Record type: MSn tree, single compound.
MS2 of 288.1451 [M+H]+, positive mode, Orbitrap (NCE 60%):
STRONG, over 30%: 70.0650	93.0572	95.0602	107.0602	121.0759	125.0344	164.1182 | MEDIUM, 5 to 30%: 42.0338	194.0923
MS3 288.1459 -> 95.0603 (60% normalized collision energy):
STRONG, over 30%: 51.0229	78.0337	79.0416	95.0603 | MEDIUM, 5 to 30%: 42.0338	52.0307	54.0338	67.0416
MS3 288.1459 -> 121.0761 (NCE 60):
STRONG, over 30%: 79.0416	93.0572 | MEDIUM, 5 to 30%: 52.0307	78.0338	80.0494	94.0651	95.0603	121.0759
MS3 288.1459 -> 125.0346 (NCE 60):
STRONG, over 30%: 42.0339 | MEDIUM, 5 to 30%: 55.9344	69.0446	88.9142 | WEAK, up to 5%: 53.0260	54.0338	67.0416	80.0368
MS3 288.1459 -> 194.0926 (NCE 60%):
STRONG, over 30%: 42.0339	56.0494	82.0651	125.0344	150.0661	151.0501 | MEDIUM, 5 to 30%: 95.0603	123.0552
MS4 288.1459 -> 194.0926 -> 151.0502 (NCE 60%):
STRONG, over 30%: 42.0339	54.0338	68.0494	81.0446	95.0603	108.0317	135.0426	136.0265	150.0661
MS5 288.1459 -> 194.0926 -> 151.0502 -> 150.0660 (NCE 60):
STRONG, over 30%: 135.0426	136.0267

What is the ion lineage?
C14H18N5O2+ -(C9H11N3O2)-> C5H7N2+
C14H18N5O2+ -(C7H9N3O2)-> C7H9N2+
C14H18N5O2+ -(C9H13N3)-> C5H5N2O2+
C14H18N5O2+ -(C5H6N2)-> C9H12N3O2+ -(C2H5N)-> C7H7N2O2+
Q: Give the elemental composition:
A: C14H17N5O2
Q: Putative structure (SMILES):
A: [nH]1cc(C(=O)N2CCN(c3ccncc3)CC2)n(C)c1=O
